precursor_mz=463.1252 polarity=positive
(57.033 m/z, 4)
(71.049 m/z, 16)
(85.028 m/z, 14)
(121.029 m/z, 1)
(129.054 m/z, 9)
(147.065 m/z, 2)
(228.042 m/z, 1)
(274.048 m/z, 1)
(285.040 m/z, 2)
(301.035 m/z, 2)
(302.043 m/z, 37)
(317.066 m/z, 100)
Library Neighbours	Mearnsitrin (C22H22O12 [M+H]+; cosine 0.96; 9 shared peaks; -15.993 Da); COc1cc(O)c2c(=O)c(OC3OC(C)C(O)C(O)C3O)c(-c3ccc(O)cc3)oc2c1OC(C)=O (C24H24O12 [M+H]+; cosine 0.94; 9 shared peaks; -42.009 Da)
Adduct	[M+H]+
Candidate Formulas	C11H25ClF2N4O11 (+0.6 ppm), C10H23ClF4N8O4S (-1.8 ppm), C32H15FN2O (+2.3 ppm), C22H22O11 (+3.7 ppm); 186 CHNOPSFCl formulas within 5 ppm
Formula	C22H22O11
Fragments	317.066 C16H13O7+; 302.043 C15H10O7+; 129.054 C6H9O3+; 85.028 C4H5O2+; 71.049 C4H7O+
Class	Flavonoid glycosides
Smiles	COc1cc(O)c2c(=O)c(OC3OC(C)C(O)C(O)C3O)c(-c3ccc(O)cc3)oc2c1O
Instrument	Orbitrap ID-X
Collision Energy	stepped or merged NCE 15/20/60
